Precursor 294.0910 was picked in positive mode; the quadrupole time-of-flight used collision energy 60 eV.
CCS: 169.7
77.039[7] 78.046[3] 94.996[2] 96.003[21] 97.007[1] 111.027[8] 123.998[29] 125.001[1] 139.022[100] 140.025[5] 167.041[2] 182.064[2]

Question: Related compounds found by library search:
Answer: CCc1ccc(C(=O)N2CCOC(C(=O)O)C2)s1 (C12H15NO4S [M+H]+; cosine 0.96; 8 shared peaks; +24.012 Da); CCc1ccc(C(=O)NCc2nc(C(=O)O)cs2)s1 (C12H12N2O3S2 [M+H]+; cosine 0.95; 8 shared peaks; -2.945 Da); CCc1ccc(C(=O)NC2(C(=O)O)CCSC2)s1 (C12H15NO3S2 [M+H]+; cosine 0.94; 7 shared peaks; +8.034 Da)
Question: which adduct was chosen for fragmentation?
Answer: [M+H]+
Question: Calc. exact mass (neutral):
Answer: 293.0834
Question: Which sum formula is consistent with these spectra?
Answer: C13H15N3O3S
Question: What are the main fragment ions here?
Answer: 139.022 C7H7OS+; 111.027 C6H7S+; 96.003 C5H4S+
Question: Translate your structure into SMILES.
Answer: CCc1ccc(C(=O)NCCn2cnc(C(=O)O)c2)s1
